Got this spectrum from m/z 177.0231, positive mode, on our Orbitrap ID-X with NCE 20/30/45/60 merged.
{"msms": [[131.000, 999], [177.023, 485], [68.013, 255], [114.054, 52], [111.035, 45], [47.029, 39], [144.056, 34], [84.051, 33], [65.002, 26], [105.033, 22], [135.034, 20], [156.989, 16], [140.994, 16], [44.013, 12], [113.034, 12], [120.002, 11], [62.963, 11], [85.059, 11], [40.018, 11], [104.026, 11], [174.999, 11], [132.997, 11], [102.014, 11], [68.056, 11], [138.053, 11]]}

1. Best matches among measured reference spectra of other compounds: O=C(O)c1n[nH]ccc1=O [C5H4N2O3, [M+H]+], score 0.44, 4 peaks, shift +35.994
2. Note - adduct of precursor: [M+H]+
3. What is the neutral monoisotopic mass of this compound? 176.0153
4. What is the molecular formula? C6H6ClFN2O
5. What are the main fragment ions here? 131.000 C4H4ClN2O+; 111.035 C5H4FN2+; 47.029 C2H4F+
6. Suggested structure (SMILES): FCCOc1cnnc(Cl)c1
7. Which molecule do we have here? 3-Chloro-5-(2-fluoroethoxy)pyridazine
